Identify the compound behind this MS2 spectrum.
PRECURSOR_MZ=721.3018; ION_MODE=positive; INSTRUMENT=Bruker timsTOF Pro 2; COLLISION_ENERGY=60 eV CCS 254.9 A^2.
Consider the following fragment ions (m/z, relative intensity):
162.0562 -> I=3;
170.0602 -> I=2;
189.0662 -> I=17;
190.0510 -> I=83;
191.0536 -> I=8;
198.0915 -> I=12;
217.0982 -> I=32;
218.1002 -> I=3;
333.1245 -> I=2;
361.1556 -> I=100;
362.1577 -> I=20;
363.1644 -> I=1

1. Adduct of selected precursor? [2M+H]+
2. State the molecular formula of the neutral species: C22H20N2O3
3. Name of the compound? N-ethyl-N-(naphthalen-1-yl)-3-(2-oxo-1,3-oxazolidin-3-yl)benzamide
4. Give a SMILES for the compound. CCN(C(=O)c1cccc(N2CCOC2=O)c1)c1cccc2ccccc12
